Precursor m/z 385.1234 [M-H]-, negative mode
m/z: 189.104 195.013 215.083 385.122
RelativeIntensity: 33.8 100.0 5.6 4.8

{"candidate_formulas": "C19H20FN4O2P (-0.3 ppm), C20H22N2O4S (+1.7 ppm), C15H28FO6PS (-5.6 ppm); 140 CHNOPSFCl formulas within 10 ppm", "formula": "C20H22N2O4S", "fragments": "215.083 C12H11N2O2-; 195.013 C9H7O3S-; 189.104 C11H13N2O-", "groups": "amide; sulfone; benzene ring", "smiles": "CCS(=O)(=O)c1ccccc1C(=O)Nc1cc(C(=O)NC2CC2)ccc1C", "instrument": "Bruker timsTOF Pro 2", "collision_energy": "20 eV", "ccs": "194.8"}
